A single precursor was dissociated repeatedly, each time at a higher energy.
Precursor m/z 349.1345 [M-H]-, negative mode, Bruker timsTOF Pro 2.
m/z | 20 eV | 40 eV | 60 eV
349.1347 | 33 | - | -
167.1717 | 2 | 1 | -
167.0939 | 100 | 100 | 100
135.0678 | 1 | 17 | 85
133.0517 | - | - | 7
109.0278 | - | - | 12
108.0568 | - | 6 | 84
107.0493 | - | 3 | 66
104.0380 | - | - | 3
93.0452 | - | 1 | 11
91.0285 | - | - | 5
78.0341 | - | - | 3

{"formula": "C16H22N4O3S", "smiles": "COC1CN(S(=O)(=O)Cc2ccc(C)c(C)c2)CC1c1c[nH]nn1"}
